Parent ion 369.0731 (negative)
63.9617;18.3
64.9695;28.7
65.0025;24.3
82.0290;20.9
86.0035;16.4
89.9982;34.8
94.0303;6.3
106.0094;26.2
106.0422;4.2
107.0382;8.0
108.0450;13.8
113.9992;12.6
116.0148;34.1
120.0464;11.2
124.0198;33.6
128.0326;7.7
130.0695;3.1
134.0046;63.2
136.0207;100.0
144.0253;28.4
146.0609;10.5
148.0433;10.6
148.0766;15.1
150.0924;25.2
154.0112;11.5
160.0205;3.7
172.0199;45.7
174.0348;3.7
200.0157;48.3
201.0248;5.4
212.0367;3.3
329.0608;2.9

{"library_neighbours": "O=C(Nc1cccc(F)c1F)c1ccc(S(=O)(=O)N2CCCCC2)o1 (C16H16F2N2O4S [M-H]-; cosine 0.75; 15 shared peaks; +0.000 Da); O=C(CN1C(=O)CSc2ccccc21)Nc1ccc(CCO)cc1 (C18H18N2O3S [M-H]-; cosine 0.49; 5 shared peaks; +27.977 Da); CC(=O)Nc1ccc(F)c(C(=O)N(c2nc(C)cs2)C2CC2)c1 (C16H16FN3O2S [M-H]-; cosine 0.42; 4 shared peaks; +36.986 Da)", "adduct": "[M-H]-", "candidate_formulas": "C16H16F2N2O4S (+1.3 ppm), C13H15ClN6O5 (+3.1 ppm), C19H12F6O (+3.1 ppm), C14H21F2O5PS (-3.1 ppm), C17H9F3N6O (+3.7 ppm); 162 CHNOPSFCl formulas within 10 ppm", "formula": "C16H16F2N2O4S", "groups": "amide; sulfonamide; benzene ring; piperidine; furan; aryl fluoride", "smiles": "O=C(Nc1ccc(F)cc1F)c1ccc(S(=O)(=O)N2CCCCC2)o1", "name": "N-(2,4-difluorophenyl)-5-(piperidine-1-sulfonyl)furan-2-carboxamide", "instrument": "Bruker timsTOF Pro 2", "collision_energy": "60 eV", "ccs": "180.7"}
